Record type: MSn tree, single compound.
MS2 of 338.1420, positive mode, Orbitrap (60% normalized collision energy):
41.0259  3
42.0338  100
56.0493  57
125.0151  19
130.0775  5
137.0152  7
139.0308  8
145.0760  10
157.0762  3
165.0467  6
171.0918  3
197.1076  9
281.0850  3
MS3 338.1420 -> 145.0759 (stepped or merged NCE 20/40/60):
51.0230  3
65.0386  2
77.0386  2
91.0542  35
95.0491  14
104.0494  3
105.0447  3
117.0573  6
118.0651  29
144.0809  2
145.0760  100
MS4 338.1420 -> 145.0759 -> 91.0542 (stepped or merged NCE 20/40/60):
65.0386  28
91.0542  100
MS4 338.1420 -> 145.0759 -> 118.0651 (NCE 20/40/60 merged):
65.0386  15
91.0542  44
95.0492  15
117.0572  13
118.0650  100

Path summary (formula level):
C20H21ClN3+ -(C11H12ClN)-> C9H9N2+ -(C2H2N2)-> C7H7+
C20H21ClN3+ -(C11H12ClN)-> C9H9N2+ -(CHN)-> C8H8N+
1. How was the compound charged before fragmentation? [M+H]+
2. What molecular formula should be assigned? C20H20ClN3
3. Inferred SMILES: Clc1ccc(C2(c3ccc(-c4cn[nH]c4)cc3)CCNCC2)cc1
